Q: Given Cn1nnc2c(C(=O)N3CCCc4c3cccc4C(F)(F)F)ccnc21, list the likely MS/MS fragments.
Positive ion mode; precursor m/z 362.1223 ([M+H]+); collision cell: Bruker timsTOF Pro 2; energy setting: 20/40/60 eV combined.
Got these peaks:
mz,intensity,formula
78.0347,24,
105.0454,2,
133.0511,3,C6H5N4+
161.0466,90,C7H5N4O+
179.0574,9,
200.0689,3,C10H9F3N+
342.1169,5,C17H14F2N5O+
362.1227,100,C17H15F3N5O+
Ion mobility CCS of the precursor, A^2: 177.4
